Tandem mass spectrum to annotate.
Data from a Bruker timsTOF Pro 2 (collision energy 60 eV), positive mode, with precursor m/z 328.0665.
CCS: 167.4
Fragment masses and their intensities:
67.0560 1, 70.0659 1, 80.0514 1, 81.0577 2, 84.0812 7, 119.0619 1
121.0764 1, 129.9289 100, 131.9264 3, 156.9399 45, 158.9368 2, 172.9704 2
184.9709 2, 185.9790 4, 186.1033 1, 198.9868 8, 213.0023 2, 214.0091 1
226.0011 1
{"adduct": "[M+H]+", "neutral_mass": "327.0582", "precursor_ion": "C13H19BrN3O2+", "fragments": "198.9868 C7H8BrN2+, 185.9790 C6H7BrN2+, 156.9399 C4H2BrN2+, 84.0812 C5H10N+", "formula": "C13H18BrN3O2", "rdbe": "6", "groups": "amide; alcohol; pyrimidine; aryl bromide", "smiles": "CC(C)c1ncc(Br)c(C(=O)NC2(CCO)CC2)n1"}
